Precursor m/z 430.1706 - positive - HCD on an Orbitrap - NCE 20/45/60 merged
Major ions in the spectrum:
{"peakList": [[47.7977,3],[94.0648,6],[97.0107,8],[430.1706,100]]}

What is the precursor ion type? [M+Na]+. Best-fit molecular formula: C21H24F3N3O2. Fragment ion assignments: 94.0648 C6H8N+. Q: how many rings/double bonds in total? 10. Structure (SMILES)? Cn1nc(CN(C(=O)c2ccc(OC(F)(F)F)cc2)C2CCCC2)cc1C1CC1.
